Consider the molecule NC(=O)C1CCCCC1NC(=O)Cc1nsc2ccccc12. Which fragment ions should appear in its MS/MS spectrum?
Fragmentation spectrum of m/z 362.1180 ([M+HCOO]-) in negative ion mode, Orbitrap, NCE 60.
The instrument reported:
<peaks>
(41.9983, 32)
(44.9979, 100)
(70.9833, 7)
(102.0349, 19)
(139.0878, 3)
(141.1035, 4)
(148.0228, 9)
(167.0828, 52)
</peaks>
